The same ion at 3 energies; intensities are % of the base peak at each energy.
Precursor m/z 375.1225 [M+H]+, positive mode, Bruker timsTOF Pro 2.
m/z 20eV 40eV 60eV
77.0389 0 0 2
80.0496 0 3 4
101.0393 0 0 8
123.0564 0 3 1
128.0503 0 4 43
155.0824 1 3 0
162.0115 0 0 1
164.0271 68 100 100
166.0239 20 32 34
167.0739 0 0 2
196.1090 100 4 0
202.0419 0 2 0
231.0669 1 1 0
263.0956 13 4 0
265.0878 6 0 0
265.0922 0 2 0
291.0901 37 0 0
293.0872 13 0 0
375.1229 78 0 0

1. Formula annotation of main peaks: 291.0901 C15H16ClN2O2+, 263.0956 C14H16ClN2O+, 164.0271 C9H7ClN+, 128.0503 C9H6N+
2. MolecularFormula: C18H19ClN4O3
3. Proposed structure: COC1CC(c2nnc(C)o2)N(C(=O)Cn2ccc3ccc(Cl)cc32)C1
4. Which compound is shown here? 2-(6-chloro-1H-indol-1-yl)-1-[(2R,4S)-4-methoxy-2-(5-methyl-1,3,4-oxadiazol-2-yl)pyrrolidin-1-yl]ethan-1-one
